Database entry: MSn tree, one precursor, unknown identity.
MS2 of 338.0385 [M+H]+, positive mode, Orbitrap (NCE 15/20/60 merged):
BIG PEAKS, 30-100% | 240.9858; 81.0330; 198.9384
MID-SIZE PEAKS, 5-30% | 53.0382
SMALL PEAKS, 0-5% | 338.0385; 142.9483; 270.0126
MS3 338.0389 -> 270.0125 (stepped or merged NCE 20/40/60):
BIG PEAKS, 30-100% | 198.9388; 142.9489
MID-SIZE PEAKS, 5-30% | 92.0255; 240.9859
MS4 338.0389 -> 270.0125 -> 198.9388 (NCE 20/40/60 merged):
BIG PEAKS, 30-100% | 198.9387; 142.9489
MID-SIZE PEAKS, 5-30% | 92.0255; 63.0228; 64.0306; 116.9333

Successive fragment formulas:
C15H17BrNO3+ -(C4H4O)-> C11H13BrNO2+ -(C4H9N)-> C7H4BrO2+
{"formula": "C15H16BrNO3", "smiles": "CC(C)Oc1ccc(C(=O)NCc2ccco2)cc1Br"}
